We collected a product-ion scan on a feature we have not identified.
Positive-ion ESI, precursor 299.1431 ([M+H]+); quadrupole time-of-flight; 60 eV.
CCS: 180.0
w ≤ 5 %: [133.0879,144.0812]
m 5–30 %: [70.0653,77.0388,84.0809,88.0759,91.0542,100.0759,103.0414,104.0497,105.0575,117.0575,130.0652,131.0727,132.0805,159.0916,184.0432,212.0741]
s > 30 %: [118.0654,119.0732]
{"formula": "C14H22N2O3S", "smiles": "CCS(=O)(=O)c1ccc(N2CCN(CCO)CC2)cc1"}
